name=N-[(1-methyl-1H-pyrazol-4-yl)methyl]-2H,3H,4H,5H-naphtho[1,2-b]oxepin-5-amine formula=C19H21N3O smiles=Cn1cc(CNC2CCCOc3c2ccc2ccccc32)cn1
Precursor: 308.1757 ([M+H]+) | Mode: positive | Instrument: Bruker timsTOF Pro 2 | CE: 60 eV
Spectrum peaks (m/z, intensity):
95.0598 33 "C5H7N2+"
110.0725 24 "C5H8N3+"
115.0545 28 "C9H7+"
141.0706 100 "C11H9+"
153.0679 25 "C12H9+"
165.0698 27 "C13H9+"
181.0663 43 "C13H9O+"
182.0739 38
CCS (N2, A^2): 164.5
